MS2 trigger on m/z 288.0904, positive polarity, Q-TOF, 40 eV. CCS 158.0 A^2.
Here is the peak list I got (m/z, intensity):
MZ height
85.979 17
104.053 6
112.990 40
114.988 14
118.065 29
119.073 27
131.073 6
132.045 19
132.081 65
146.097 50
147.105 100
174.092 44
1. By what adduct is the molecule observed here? [M+H]+
2. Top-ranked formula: C15H14ClN3O
3. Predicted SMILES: O=C(c1ncncc1Cl)N1CCCCc2ccccc21
4. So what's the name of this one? 1-(5-chloropyrimidine-4-carbonyl)-2,3,4,5-tetrahydro-1H-1-benzazepine
